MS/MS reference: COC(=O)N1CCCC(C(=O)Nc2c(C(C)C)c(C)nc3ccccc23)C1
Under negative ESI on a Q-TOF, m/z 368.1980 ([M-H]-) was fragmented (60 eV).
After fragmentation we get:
199.1245:100[C13H15N2-] 196.0633:71 124.0398:29[C6H6NO2-] 210.0817:25[C13H10N2O-] 181.0781:19[C12H9N2-] 352.1694:12[C20H22N3O3-] 233.1056:9 183.0954:7[C12H11N2-]
